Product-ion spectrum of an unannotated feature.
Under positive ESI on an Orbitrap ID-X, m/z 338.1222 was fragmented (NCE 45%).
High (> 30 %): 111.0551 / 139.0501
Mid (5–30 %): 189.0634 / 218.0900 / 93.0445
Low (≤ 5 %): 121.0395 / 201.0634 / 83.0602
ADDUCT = [M+H]+
PRECURSOR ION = C15H15F3N5O+
FORMULA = C15H14F3N5O
GROUPS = amide, pyridine, pyrrolidine, pyrimidine, trifluoromethyl
SMILES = Nc1cccnc1C(=O)N1CCC(c2nccc(C(F)(F)F)n2)C1
